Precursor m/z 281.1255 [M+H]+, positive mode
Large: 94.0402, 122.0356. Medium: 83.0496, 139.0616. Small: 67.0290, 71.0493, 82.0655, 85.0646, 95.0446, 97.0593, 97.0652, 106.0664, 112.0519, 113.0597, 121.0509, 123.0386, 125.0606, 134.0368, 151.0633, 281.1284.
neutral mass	280.1172
formula	C12H16N4O4
fragments	151.0633 C6H7N4O+, 139.0616 C5H7N4O+, 134.0368 C6H4N3O+, 122.0356 C5H4N3O+, 94.0402 C4H4N3+, 83.0496 C5H7O+
smiles	Nc1nccnc1C(=O)NC1(CC(=O)O)CCOCC1
instrument	Bruker timsTOF Pro 2
collision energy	40 eV
